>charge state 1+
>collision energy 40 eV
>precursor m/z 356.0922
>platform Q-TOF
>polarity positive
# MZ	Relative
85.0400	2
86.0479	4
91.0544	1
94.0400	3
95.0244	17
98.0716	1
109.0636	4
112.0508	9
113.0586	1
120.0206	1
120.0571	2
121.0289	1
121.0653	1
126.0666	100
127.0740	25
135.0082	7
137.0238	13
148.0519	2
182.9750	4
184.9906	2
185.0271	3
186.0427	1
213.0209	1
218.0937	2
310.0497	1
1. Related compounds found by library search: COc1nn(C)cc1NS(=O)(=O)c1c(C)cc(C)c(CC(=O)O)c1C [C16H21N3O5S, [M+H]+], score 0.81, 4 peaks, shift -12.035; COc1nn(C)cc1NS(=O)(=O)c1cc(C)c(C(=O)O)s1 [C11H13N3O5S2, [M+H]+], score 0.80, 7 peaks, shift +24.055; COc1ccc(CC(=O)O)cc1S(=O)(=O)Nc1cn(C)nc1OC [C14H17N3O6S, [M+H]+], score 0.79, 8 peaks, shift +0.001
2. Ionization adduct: [M+H]+
3. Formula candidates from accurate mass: C14H17N3O6S (+3.1 ppm), C9H15ClF5N5O2 (+4.2 ppm), C14H18ClN5O2S (-5.8 ppm), C9H17F4N3O5S (+6.8 ppm); 108 CHNOPSFCl formulas within 10 ppm
4. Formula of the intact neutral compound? C14H17N3O6S
5. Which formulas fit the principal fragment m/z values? 137.0238 C7H5O3+; 135.0082 C7H3O3+; 126.0666 C5H8N3O+; 112.0508 C4H6N3O+; 95.0244 C4H3N2O+
6. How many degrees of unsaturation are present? 8
7. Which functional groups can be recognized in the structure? carboxylic acid; methoxy; sulfonamide; benzene ring; pyrazole
8. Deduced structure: CCOc1ccc(S(=O)(=O)Nc2cn(C)nc2OC)cc1C(=O)O
